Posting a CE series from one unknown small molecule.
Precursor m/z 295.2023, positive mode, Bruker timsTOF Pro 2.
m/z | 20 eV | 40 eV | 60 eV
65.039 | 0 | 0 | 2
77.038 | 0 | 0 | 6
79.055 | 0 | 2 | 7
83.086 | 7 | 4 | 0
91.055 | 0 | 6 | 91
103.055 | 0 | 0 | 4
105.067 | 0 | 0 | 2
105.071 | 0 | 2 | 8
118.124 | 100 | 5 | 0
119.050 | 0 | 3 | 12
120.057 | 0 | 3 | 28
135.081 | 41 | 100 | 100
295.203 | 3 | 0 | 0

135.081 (C9H11O+) becomes the base peak at high energy, while 118.124 (C6H16NO+) holds that role at low energy.
Question: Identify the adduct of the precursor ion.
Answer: [M+H]+
Question: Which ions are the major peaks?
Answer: 135.081 C9H11O+; 120.057 C8H8O+; 119.050 C8H7O+; 118.124 C6H16NO+; 91.055 C7H7+
Question: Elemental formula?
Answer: C16H26N2O3
Question: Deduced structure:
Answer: N(C(=O)NCc1ccc(OC)c(C)c1)C(CO)CC(C)C
